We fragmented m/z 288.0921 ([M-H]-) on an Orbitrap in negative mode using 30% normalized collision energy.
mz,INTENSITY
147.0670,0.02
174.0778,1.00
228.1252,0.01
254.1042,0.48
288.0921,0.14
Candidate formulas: C9H20FNO6S (-0.6 ppm), C13H15N5OS (-1.2 ppm), C7H18Cl2FN7 (+3.1 ppm), C15H16ClN3O (+4.1 ppm), C14H16N3O2P (+4.7 ppm); 16 CHNOPSFCl formulas within 5 ppm. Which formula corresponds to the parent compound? C13H15N5OS. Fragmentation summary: 254.1042 C13H12N5O-; 174.0778 C8H8N5-. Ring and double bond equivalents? 9. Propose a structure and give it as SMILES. Cc1nc(-c2ccnc(NC(=O)CC3CSC3)c2)n[nH]1.
